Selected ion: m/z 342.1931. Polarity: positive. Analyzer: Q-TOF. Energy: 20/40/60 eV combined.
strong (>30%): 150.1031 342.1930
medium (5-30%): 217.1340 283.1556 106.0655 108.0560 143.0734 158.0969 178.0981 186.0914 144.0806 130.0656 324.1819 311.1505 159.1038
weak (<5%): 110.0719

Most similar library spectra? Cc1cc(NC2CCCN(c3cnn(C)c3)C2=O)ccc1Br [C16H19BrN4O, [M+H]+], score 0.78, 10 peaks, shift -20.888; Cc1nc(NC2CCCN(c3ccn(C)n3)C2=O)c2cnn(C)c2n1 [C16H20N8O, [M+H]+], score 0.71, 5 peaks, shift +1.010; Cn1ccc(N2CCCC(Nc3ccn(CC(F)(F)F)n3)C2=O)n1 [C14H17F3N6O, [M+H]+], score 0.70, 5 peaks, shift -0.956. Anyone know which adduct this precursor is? [M+H]+. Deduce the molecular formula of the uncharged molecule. C18H23N5O2. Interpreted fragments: 283.1556 C16H19N4O+, 217.1340 C13H17N2O+, 150.1031 C8H12N3+. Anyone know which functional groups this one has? amide; lactam; aniline nitrogen; benzene ring; pyrazole. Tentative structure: CNC(=O)Cc1ccc(NC2CCCN(c3cnn(C)c3)C2=O)cc1.
